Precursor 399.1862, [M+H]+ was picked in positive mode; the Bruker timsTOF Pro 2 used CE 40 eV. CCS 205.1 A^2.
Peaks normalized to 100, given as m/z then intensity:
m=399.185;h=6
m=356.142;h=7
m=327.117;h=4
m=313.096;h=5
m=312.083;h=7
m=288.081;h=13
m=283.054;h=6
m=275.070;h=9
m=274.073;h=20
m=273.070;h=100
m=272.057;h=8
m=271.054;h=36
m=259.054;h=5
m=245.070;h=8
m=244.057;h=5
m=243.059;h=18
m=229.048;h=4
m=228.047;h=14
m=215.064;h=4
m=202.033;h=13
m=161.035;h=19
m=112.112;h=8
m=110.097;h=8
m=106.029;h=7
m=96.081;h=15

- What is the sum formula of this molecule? C21H26N4O2S
- SMILES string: CNCC1CCCN(C(=O)c2cc(-c3cc(C)sc3C)nc3onc(C)c23)C1
